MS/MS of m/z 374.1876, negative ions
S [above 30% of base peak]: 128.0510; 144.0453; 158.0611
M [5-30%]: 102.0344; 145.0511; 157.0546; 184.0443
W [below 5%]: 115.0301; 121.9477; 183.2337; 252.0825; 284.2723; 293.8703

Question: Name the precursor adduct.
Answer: [M-H]-
Question: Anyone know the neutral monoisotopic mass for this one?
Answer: 375.1947
Question: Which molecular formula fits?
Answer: C23H25N3O2
Question: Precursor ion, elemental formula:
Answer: C23H24N3O2-
Question: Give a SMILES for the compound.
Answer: O=C(Cn1ccc(=O)c2ccccc21)NC1CCN(Cc2ccccc2)CC1
Question: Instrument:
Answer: Bruker timsTOF Pro 2
Question: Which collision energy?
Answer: 60 eV
Question: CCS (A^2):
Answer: 209.6
